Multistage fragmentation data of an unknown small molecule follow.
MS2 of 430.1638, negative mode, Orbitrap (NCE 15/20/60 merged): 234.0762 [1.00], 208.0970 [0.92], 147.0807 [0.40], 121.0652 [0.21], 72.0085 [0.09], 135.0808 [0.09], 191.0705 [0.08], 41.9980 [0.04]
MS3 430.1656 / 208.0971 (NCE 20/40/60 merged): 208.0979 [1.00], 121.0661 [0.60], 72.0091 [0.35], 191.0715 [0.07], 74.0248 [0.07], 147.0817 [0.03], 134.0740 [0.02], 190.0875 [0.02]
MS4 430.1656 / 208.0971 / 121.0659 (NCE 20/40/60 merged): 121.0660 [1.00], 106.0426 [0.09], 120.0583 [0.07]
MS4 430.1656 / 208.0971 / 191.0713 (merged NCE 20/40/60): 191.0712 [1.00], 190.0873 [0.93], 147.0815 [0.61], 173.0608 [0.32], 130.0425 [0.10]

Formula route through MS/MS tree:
C26H24NO5-, minus C15H10O2 gives C11H14NO3-, minus C3H5NO2 gives C8H9O-
C26H24NO5-, minus C15H10O2 gives C11H14NO3-, minus H3N gives C11H11O3-
Fragmented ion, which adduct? [M-H]-. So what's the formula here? C26H25NO5. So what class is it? Organic acids and derivatives > Carboxylic acids and derivatives. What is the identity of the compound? Fmoc-D-2,6-Dimethyltyrosine. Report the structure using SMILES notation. Cc1cc(O)cc(C)c1CC(NC(=O)OCC1c2ccccc2-c2ccccc21)C(=O)O.
